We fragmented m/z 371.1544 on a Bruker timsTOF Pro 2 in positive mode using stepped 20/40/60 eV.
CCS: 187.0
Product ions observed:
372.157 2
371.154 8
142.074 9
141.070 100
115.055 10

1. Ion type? [M+H]+
2. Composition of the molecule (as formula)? C19H22N4O2S
3. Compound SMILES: Cn1cnc(S(=O)(=O)N2CCN(Cc3cccc4ccccc34)CC2)c1
